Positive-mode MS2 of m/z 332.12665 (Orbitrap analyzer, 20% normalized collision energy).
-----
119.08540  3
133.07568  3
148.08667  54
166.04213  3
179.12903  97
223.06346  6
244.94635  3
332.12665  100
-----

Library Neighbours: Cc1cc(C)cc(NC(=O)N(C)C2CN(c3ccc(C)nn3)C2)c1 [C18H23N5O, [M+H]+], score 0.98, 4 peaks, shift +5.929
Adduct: [M+H]+
Neutral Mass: 331.1200
Formula: C16H18ClN5O
Smiles: Cc1ccc(N2CC(N(C)C(=O)Nc3ccccc3Cl)C2)nn1
